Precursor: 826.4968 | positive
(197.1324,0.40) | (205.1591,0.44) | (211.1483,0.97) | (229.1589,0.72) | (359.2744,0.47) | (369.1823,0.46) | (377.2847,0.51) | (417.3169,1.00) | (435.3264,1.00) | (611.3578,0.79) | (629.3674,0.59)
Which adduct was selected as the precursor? [M+NH4]+. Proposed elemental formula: C43H68O14. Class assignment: Terpene glycosides. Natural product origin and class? Terpenoids > Triterpenoids > Oleanane triterpenoids. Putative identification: Gymnemic acid II. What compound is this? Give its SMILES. CCC(C)C(=O)OC1C(O)C2(COC(C)=O)C(O)CC3(C)C(=CCC4C5(C)CCC(OC6OC(C(=O)O)C(O)C(O)C6O)C(C)(CO)C5CCC43C)C2CC1(C)C. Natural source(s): Gymnema sylvestre. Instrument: Orbitrap ID-X. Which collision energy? 20% (normalized).
